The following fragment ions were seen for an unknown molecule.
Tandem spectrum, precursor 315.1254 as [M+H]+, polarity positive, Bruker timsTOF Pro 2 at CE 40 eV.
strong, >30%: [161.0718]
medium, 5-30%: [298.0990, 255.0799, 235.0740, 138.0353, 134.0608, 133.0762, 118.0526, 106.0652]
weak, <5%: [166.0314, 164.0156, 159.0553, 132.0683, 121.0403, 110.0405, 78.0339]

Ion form [M+H]+; neutral M computed as 315.1254 - 1.0073 = 314.1181.
45 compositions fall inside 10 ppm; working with C16H15FN4O2 (+0.7 ppm; RDBE 11).
Assigned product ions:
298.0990 C16H13FN3O2+, loss of ammonia (H3N)
138.0353 C7H5FNO+, loss of C9H11N3O
133.0762 C8H9N2+, loss of C8H7FN2O2
118.0526 C7H6N2+, loss of C9H10FN2O2
110.0405 C6H5FN+, loss of C10H11N3O2
Bond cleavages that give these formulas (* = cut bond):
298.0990 *C(=O)c1ccc(F)c(NC(=O)c2ccc(NC3CC3)nc2)c1
138.0353 *c1cc(C(N)=O)ccc1F
133.0762 *c1ccc(NC2CC2)nc1
110.0405 *Nc1cc(*)ccc1F
We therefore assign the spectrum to NC(=O)c1ccc(F)c(NC(=O)c2ccc(NC3CC3)nc2)c1, a compound of formula C16H15FN4O2.
